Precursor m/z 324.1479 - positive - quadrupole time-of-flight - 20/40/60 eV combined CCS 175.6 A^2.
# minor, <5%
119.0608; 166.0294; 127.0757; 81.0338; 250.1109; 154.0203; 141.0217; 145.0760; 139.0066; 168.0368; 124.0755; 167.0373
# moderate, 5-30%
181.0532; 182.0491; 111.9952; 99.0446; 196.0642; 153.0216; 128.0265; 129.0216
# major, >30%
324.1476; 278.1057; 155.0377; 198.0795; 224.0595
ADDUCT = [M+H]+
FORMULA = C16H22ClN3O2
SMILES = CCOC1CC(C(=O)N2CCN(c3ncccc3Cl)CC2)C1
